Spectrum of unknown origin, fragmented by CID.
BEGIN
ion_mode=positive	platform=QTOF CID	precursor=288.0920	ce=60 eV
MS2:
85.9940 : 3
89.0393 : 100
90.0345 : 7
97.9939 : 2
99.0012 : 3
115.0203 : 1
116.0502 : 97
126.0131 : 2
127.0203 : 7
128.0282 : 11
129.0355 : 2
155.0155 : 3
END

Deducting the [M+H]+ adduct from the precursor gives 288.0920 - 1.0073 = 287.0847 Da.
Taking C13H13N5OS from the 36 candidates at 10 ppm (+2.2 ppm error, RDBE 10).
MS2 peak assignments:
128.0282 C4H6N3S+, loss of C9H8N2O
116.0502 C8H6N+, loss of C5H8N4OS
89.0393 C7H5+, loss of C6H9N5OS
Which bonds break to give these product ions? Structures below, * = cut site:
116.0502 *Cc1ccc(C#N)cc1
89.0393 *Cc1ccc(*)cc1
The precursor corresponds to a C13H13N5OS species with structure Cc1nnc(SCc2ccc(C#N)cc2)n1CC(N)=O.
